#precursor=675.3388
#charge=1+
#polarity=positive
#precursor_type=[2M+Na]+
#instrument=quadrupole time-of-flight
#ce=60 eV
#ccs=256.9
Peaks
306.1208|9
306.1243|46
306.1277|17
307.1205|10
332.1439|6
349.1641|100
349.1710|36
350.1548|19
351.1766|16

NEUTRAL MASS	326.1743
PRECURSOR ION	C36H44N8NaO4+
FRAGMENTS	349.1641 C18H22N4NaO2+; 306.1208 C16H17N3NaO2+
FORMULA	C18H22N4O2
RDBE	10
GROUPS	amide, lactam, benzene ring, pyrazole
SMILES	Cc1cc(NC(=O)C2CN(C)C(=O)c3ccccc32)nn1C(C)C
